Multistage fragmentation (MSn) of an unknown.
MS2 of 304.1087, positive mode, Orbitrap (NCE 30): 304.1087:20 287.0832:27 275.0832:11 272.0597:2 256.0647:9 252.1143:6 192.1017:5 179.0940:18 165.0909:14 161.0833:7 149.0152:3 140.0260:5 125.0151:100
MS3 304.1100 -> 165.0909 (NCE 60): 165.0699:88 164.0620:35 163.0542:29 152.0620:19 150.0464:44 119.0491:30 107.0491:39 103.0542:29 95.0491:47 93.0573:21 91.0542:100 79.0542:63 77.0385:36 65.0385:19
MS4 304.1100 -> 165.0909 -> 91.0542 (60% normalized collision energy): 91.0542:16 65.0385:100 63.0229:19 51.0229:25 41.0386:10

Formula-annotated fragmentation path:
C17H19ClNO2+ -(C7H6ClN)-> C10H13O2+ -(C3H6O2)-> C7H7+
Question: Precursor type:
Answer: [M+H]+
Question: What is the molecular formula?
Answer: C17H18ClNO2
Question: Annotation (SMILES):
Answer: COc1cc2c(cc1OC)C(c1ccc(Cl)cc1)NCC2
